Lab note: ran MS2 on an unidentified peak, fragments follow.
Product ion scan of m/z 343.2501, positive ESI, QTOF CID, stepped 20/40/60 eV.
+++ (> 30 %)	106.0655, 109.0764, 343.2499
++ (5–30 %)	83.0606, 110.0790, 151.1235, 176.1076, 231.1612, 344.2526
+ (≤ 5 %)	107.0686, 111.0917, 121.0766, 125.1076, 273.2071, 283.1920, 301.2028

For [M+H]+ the neutral molecule weighs 343.2501 - 1.0073 = 342.2428.
Formula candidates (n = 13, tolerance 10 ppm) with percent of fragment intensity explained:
C18H35N2O2P -2.3 ppm, 78%
C20H30N4O +2.5 ppm, 84%
C13H27FN10 +7.0 ppm, 79%
Since C20H30N4O explains more fragment intensity than any rival, it was chosen (+2.5 ppm, RDBE 8).
Product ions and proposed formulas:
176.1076 C11H14NO+, loss of C9H17N3
151.1235 C9H15N2+, loss of C11H16N2O
109.0764 C6H9N2+, loss of C14H22N2O
106.0655 C7H8N+, loss of C13H23N3O
83.0606 C4H7N2+, loss of C16H24N2O
Substructure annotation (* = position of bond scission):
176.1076 *Cc1ccc(NC(=O)CCC)cc1
151.1235 *C(C)c1cnn(C(C)C)c1C
83.0606 *c1cnn(*)c1C
Compound: c1(C(C)NCc2ccc(NC(=O)CCC)cc2)cnn(C(C)C)c1C; Formula: C20H30N4O
